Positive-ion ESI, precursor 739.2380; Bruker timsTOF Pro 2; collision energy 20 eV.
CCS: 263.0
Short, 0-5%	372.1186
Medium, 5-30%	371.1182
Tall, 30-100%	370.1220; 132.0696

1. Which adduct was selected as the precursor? [2M+H]+
2. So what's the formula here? C19H19N3O3S
3. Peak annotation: 370.1220 C19H20N3O3S+, 132.0696 C8H8N2+
4. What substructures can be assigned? amide; aniline nitrogen; sulfonamide; benzene ring; indole
5. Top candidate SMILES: CC(=O)N1c2ccc(S(=O)(=O)Nc3ccc4[nH]ccc4c3)cc2CC1C
